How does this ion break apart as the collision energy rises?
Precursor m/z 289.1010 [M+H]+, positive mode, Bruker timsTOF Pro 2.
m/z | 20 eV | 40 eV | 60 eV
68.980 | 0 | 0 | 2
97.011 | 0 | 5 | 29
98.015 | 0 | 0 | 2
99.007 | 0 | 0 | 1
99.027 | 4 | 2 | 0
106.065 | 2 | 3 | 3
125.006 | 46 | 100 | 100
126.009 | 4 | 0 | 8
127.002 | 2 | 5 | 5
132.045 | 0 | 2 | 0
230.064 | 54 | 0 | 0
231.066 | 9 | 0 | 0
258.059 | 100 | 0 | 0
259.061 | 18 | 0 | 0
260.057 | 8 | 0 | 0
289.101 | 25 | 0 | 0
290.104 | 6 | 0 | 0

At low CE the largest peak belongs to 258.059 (C14H12NO2S+); by high CE, 125.006 (C6H5OS+) is largest.
{"fragments": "258.059 C14H12NO2S+; 230.064 C13H12NOS+; 125.006 C6H5OS+; 97.011 C5H5S+", "formula": "C15H16N2O2S", "smiles": "CNC(=O)Cc1ccc(NC(=O)c2sccc2C)cc1"}
